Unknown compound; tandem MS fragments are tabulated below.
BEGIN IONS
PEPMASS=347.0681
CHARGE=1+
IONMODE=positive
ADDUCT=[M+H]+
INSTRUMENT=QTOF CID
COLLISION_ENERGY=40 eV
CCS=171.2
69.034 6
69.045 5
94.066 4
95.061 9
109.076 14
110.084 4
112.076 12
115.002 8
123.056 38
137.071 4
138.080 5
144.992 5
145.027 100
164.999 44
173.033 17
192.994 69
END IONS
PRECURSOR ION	C14H14F3N2O3S+
FORMULA	C14H13F3N2O3S
RDBE	8
SMILES	Cc1noc(C2CC2)c1NS(=O)(=O)c1cccc(C(F)(F)F)c1
